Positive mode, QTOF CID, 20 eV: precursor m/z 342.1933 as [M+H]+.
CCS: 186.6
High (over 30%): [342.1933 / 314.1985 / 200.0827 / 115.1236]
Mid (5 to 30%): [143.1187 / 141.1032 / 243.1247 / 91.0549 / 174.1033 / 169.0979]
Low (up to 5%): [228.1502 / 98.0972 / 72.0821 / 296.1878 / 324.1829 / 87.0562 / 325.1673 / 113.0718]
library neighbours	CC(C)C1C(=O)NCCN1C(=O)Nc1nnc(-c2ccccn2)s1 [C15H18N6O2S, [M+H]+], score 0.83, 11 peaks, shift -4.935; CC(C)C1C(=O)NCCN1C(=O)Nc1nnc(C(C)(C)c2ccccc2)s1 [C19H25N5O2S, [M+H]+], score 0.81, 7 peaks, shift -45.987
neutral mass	341.1852
candidate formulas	C18H23N5O2 (+2.5 ppm), C14H31NO6S (-3.5 ppm), C15H27ClF3N3 (+4.3 ppm), C13H29FN3O4P (-5.7 ppm), C16H22F3N5 (+9.7 ppm); 32 CHNOPSFCl formulas within 10 ppm
formula	C18H23N5O2
fragments	314.1985 C17H24N5O+; 200.0827 C11H10N3O+; 115.1236 C6H15N2+
groups	lactam, urea, benzene ring, piperazine, pyrazole
name	N-(1-benzyl-1H-pyrazol-3-yl)-3-oxo-2-(propan-2-yl)piperazine-1-carboxamide
smiles	CC(C)C1C(=O)NCCN1C(=O)Nc1ccn(Cc2ccccc2)n1
